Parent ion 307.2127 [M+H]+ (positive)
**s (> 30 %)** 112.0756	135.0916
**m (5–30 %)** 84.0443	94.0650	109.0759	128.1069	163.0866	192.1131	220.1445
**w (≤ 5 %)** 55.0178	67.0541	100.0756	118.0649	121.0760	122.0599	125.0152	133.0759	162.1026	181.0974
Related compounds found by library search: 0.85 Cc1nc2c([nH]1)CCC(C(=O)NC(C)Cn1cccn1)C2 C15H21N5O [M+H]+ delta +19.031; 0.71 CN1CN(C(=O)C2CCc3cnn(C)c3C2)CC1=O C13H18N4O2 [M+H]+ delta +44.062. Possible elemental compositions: C16H26N4O2 (-0.5 ppm), C16H34OS2 (+1.0 ppm), C11H27ClN8 (+2.3 ppm), C9H26N10S (-2.7 ppm), C13H27FN4O3 (-4.2 ppm); 7 CHNOPSFCl formulas within 5 ppm. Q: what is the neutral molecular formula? C16H26N4O2. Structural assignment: Cc1nc2c([nH]1)CC(C(=O)NCCCN1CCOCC1)CC2. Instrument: Orbitrap ID-X. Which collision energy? 60% (normalized).
